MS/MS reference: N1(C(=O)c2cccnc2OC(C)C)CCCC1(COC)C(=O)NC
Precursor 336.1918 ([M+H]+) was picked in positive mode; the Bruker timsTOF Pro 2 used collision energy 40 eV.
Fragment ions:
164.0713/8(C9H10NO2+) 141.1029/2(C7H13N2O+)
124.0381/6(C6H6NO2+) 122.0242/100(C6H4NO2+)
114.0917/8(C6H12NO+) 94.0289/7(C5H4NO+)
CCS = 174.3
